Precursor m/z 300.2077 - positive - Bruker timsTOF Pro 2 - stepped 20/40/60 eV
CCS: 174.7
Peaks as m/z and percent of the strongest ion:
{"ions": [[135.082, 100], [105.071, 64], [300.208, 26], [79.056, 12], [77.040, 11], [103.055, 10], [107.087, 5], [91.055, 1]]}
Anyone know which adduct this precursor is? [M+H]+
What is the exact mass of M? 299.1998
Assign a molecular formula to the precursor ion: C18H26N3O+
Exercise: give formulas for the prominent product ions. 135.082 C9H11O+; 107.087 C8H11+; 105.071 C8H9+; 103.055 C8H7+; 79.056 C6H7+; 77.040 C6H5+
Single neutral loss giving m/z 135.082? C9H15N3
Formula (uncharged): C18H25N3O
Calculate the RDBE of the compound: 8
Annotated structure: COc1ccc(C)cc1CN1CCC(c2ccnn2C)CC1
